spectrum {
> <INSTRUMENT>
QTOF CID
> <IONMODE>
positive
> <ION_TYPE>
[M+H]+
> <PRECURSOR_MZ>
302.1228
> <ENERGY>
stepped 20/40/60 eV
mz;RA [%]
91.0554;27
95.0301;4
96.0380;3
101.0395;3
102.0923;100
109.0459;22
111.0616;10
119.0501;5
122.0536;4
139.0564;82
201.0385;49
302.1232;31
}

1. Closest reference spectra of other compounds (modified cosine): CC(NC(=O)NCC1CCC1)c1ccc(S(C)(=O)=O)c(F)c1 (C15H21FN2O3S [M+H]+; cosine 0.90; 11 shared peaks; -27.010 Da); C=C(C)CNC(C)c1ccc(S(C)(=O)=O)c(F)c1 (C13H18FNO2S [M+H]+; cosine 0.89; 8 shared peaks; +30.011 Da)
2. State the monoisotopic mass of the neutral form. 301.1148
3. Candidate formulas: C8H20ClN5O5 (+0.8 ppm), C14H20FNO3S (+2.4 ppm), C12H20ClN5S (+9.1 ppm), C14H17F2NO4 (+9.8 ppm); 34 CHNOPSFCl formulas within 10 ppm
4. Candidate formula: C14H20FNO3S
5. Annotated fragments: 201.0385 C9H10FO2S+, 122.0536 C8H7F+, 109.0459 C7H6F+, 102.0923 C5H12NO+, 95.0301 C6H4F+
6. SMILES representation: CCCCC(=O)NC(C)c1ccc(S(C)(=O)=O)c(F)c1
